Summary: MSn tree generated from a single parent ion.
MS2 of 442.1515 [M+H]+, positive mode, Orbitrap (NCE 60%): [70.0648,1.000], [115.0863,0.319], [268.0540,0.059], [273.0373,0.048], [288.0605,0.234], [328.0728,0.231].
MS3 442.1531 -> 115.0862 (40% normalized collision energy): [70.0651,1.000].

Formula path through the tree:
C19H23F3N5O2S+ -(C14H12F3N3OS)-> C5H11N2O+
Which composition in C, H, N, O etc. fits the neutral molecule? C19H22F3N5O2S
Classification: Organic acids and derivatives > Carboxylic acids and derivatives > Amino acids, peptides, and analogues
Exam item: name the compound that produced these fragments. alpelisib
Elucidated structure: Cc1nc(NC(=O)N2CCCC2C(N)=O)sc1-c1ccnc(C(C)(C)C(F)(F)F)c1
